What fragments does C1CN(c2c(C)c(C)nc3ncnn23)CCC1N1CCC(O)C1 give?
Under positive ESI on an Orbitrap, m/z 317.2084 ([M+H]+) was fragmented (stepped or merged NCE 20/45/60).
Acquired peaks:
# intense, over 30%
176.093 [C8H10N5+] / 230.140 [C12H16N5+] / 317.209 [C16H25N6O+]
# moderate, 5 to 30%
67.054 [C5H7+] / 109.051 / 164.093 [C7H10N5+]
# faint, up to 5%
122.071 / 140.082 / 202.109 [C10H12N5+]
